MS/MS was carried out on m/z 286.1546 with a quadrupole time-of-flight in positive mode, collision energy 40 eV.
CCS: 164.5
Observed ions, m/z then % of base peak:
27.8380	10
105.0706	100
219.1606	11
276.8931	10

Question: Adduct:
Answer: [M+H]+
Question: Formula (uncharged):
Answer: C16H19N3O2
Question: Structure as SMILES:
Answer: Cc1ccc(C)c(C(=O)N2CCC(c3nc(C)no3)C2)c1
